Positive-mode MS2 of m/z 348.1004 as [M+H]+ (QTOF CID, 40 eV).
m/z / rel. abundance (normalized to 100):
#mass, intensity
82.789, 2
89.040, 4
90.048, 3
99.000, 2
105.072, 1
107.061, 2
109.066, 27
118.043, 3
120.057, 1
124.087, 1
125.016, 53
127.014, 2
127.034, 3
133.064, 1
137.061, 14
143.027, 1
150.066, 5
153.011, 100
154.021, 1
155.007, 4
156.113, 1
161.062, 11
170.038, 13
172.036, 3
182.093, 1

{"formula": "C18H18ClNO4", "smiles": "COc1cccc(C(CC(=O)O)NC(=O)c2ccc(Cl)cc2C)c1", "name": "3-[(4-chloro-2-methylphenyl)formamido]-3-(3-methoxyphenyl)propanoic acid"}
